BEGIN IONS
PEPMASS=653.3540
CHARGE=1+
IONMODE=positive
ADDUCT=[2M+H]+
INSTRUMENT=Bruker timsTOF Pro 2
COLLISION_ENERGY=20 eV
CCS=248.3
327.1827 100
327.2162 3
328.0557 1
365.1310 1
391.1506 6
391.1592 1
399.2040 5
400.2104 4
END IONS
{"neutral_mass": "326.1743", "formula": "C18H22N4O2"}
